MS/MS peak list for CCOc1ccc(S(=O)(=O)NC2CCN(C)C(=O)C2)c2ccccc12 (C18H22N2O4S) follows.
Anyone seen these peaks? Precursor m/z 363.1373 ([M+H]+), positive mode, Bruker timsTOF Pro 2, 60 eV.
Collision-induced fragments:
77.039 27 C6H5+
89.039 28
103.055 195
105.034 149
112.077 33 C6H10NO+
115.055 999 C9H7+
131.050 429
143.050 850 C10H7O+
159.045 642
171.081 54 C12H11O+
Collision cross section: 184.8
